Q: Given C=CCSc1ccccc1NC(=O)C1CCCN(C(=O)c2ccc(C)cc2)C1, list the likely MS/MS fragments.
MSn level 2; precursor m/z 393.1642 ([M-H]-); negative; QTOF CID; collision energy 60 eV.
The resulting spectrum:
150.0023 100
124.0221 8
123.0152 6
